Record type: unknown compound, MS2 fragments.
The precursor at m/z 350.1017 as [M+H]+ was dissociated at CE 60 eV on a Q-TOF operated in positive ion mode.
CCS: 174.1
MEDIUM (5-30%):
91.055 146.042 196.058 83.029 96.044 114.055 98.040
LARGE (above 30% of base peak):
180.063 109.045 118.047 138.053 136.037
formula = C15H15F4NO4
name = 1-[2-(2-fluoro-5-methylphenoxy)acetyl]-3-(trifluoromethyl)pyrrolidine-3-carboxylic acid
smiles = Cc1ccc(F)c(OCC(=O)N2CCC(C(=O)O)(C(F)(F)F)C2)c1
